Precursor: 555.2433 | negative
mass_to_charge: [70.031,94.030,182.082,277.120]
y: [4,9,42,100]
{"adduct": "[2M-H]-", "formula": "C14H18N2O4", "rdbe": "7", "name": "rac-(1R,2S)-2-[3-(2-oxo-1,2-dihydropyridin-1-yl)propanamido]cyclopentane-1-carboxylic acid", "smiles": "O=C(CCn1ccccc1=O)NC1CCCC1C(=O)O", "instrument": "Bruker timsTOF Pro 2", "collision_energy": "20/40/60 eV combined", "ccs": "226.4"}
